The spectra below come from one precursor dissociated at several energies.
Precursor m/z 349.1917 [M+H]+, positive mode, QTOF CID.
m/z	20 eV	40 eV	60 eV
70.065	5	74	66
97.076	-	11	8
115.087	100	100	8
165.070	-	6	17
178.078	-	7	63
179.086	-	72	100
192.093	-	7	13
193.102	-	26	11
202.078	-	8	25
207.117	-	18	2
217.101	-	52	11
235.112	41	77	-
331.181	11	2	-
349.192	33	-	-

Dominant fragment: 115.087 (C5H11N2O+) at low energy, 179.086 (C14H11+) at high energy.
{"formula": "C22H24N2O2", "name": "4-(9H-fluoren-3-yl)-N-(2-oxopiperidin-3-yl)butanamide", "smiles": "O=C(CCCc1ccc2c(c1)-c1ccccc1C2)NC1CCCNC1=O"}
